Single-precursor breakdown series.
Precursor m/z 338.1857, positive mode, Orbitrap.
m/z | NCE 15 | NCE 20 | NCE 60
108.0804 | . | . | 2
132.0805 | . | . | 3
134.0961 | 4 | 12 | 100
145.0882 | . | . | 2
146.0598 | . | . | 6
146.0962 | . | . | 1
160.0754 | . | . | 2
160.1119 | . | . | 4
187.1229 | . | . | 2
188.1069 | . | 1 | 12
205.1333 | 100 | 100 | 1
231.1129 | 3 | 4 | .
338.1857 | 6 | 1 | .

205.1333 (C12H17N2O+) dominates at low energy and 134.0961 (C9H12N+) at high energy.
{"adduct": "[M+H]+", "fragments": "205.1333 C12H17N2O+, 188.1069 C12H14NO+, 134.0961 C9H12N+", "formula": "C20H23N3O2", "smiles": "Cc1ccc(N2CCC(NC(=O)Nc3ccccc3C)C2=O)cc1C", "name": "3-[1-(3,4-DIMETHYLPHENYL)-2-OXOPYRROLIDIN-3-YL]-1-(2-METHYLPHENYL)UREA"}
